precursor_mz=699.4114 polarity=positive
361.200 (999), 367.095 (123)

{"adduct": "[2M+Na]+", "neutral_mass": "338.2107", "formula": "C20H26N4O", "instrument": "Bruker timsTOF Pro 2", "collision_energy": "40 eV", "ccs": "253.6"}
